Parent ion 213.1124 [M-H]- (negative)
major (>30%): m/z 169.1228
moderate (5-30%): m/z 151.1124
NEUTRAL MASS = 214.1205
FORMULA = C11H18O4
NAME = (E)-2-Undecenedioic acid
SMILES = C(CCCCCCC=CC(=O)O)C(=O)O
INSTRUMENT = Orbitrap ID-X
COLLISION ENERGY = 30% (normalized)
